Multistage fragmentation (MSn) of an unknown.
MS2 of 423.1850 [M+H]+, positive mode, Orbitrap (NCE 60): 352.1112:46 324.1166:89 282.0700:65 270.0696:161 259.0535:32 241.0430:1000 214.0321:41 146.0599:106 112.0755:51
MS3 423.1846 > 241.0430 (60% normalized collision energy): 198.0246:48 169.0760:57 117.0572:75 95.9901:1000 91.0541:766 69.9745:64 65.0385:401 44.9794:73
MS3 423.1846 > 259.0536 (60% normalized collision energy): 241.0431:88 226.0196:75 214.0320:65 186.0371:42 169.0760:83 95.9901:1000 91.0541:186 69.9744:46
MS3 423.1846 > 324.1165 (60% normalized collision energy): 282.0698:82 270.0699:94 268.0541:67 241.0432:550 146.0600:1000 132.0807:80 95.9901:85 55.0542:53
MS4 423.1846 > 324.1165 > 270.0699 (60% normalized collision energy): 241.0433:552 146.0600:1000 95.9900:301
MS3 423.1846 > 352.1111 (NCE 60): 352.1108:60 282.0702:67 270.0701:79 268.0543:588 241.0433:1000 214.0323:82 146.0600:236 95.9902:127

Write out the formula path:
C23H27N4O2S+ -(C10H18N2O)-> C13H9N2OS+
C23H27N4O2S+ -(C5H9NO)-> C18H18N3OS+ -(C4H6)-> C14H12N3OS+
C23H27N4O2S+ -(C4H9N)-> C19H18N3O2S+
formula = C23H26N4O2S
smiles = C1(C(=O)NCC2CC2)CCN(c2nc3ccsc3c(=O)n2-c2ccc(C)cc2)CC1
name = N-(CYCLOPROPYLMETHYL)-1-[3-(4-METHYLPHENYL)-4-OXO-3H,4H-THIENO[3,2-D]PYRIMIDIN-2-YL]PIPERIDINE-4-CARBOXAMIDE
